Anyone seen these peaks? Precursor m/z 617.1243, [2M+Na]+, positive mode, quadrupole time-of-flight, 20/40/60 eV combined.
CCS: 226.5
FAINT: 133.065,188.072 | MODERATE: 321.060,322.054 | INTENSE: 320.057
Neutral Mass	297.0671
Formula	C13H15NO5S
Smiles	COc1ccc(-c2nc(CS(=O)(=O)CCO)co2)cc1
Name	2-{[2-(4-methoxyphenyl)-1,3-oxazol-4-yl]methanesulfonyl}ethan-1-ol
